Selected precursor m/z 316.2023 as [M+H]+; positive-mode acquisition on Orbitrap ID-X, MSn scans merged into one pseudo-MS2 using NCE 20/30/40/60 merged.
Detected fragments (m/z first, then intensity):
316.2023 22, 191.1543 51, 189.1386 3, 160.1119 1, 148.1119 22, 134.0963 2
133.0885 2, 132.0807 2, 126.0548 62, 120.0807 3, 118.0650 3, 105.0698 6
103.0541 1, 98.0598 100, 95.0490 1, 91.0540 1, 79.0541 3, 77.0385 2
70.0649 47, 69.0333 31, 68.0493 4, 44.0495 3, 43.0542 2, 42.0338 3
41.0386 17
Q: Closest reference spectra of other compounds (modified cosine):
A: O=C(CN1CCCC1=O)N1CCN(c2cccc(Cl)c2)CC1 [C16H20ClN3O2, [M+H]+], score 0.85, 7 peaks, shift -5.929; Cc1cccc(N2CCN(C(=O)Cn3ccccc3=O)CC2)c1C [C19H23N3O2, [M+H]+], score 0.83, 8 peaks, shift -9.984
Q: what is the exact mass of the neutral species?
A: 315.1947
Q: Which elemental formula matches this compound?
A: C18H25N3O2
Q: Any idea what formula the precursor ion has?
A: C18H26N3O2+
Q: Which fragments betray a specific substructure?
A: 70.0649 = pyrrolinium (proline/pyrrolidine immonium)
Q: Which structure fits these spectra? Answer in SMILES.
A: N1(C(=O)CN2CCCC2=O)CCN(c2c(C)cccc2C)CC1
